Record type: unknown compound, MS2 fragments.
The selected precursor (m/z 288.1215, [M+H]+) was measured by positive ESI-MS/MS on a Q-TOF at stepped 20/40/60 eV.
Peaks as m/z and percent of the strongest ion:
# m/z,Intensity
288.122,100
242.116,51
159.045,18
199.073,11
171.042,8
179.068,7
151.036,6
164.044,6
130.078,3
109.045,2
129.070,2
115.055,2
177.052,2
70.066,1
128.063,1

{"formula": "C14H16F3NO2", "smiles": "O=C(O)CN1CCC(c2ccc(C(F)(F)F)cc2)CC1"}
